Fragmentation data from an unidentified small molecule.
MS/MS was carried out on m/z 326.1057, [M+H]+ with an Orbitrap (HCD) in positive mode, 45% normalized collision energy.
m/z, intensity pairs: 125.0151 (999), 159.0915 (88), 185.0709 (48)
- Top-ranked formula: C18H16ClN3O
- Compound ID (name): N-[(4-CHLOROPHENYL)METHYL]-3-METHYL-1-PHENYL-1H-PYRAZOLE-5-CARBOXAMIDE
- Deduced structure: Cc1cc(C(=O)NCc2ccc(Cl)cc2)n(-c2ccccc2)n1
